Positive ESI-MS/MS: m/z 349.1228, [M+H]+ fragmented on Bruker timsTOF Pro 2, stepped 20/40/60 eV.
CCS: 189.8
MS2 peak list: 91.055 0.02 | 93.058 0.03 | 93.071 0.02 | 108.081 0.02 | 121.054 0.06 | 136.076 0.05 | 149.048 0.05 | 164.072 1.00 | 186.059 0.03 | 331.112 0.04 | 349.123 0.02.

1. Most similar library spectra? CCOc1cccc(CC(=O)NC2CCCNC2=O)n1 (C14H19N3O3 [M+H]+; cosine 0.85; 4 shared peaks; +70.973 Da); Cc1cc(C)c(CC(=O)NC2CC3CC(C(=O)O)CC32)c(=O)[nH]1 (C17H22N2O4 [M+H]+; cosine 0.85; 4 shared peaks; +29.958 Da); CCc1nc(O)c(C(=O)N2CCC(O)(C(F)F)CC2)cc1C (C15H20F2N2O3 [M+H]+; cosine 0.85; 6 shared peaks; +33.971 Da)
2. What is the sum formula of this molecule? C17H20N2O4S
3. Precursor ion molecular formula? C17H21N2O4S+
4. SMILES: c1(CC)cc(NC(=O)c2ccc(C(C)C)[nH]c2=O)sc1C(=O)OC
